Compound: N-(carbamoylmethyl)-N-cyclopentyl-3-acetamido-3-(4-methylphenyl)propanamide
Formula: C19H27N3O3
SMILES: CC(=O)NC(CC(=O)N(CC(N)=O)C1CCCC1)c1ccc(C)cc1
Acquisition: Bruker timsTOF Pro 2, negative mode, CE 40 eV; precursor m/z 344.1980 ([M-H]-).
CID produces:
30-100%: 141.1029 [C7H13N2O-] 173.0848 [C11H11NO-] 242.1529 [C11H20N3O3-]. 5-30%: 139.0878 [C7H11N2O-] 165.1011 166.0880 [C9H12NO2-] 172.0764 [C11H10NO-] 199.0643 [C12H9NO2-]. 0-5%: 123.0923 [C7H11N2-] 171.0668 187.0604 243.1610 [C16H21NO-] 243.1793 285.1640.
Collision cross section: 197.2
